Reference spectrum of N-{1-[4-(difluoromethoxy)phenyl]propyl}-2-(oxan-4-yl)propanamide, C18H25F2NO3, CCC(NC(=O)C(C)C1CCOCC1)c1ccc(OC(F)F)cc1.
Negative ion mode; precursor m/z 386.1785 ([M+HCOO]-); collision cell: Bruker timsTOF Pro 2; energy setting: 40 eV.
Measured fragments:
ProductMz = 340.1728, 310.1627, 311.1328, 260.1286, 143.0322, 322.1639
norm. int. = 100, 24, 17, 5, 5, 4
